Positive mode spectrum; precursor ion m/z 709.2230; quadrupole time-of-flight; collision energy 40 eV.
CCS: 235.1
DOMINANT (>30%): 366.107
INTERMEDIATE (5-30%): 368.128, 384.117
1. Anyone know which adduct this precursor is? [2M+Na]+
2. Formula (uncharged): C15H19F2N3O2S
